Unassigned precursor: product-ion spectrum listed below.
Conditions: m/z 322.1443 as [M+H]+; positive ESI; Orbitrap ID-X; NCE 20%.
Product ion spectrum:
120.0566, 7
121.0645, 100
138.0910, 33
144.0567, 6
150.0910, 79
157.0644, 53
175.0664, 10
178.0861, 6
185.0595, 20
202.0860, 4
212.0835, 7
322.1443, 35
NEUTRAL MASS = 321.1365
PRECURSOR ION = C20H20NO3+
FRAGMENTS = 157.0644 C11H9O+; 150.0910 C9H12NO+; 121.0645 C8H9O+
FORMULA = C20H19NO3
RDBE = 12
GROUPS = amide; phenol; benzene ring
SMILES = C(Cc1cccc(O)c1)NC(=O)COc1ccc2ccccc2c1
